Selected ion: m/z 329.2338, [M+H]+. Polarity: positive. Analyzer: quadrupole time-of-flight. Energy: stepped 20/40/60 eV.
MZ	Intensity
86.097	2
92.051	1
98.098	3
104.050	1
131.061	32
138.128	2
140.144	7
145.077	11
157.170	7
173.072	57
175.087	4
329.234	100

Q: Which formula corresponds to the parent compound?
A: C19H28N4O
Q: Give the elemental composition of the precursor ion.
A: C19H29N4O+
Q: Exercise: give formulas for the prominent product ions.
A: 175.087 C10H11N2O+, 173.072 C10H9N2O+, 157.170 C9H21N2+, 145.077 C9H9N2+, 140.144 C9H18N+, 131.061 C8H7N2+
Q: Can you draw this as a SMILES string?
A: CC(C)N1CCCC(CNC(=O)CCc2nc3ccccc3[nH]2)C1
Q: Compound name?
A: 3-(1H-1,3-benzodiazol-2-yl)-N-{[1-(propan-2-yl)piperidin-3-yl]methyl}propanamide
